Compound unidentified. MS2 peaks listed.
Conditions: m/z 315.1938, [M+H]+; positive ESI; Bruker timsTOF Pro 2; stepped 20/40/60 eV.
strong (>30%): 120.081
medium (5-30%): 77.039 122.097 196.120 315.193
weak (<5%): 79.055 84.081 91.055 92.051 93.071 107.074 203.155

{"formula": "C16H22N6O", "smiles": "Cc1ccc(CN2CCCC(n3cnc(C(N)=O)n3)C2)c(C)n1"}
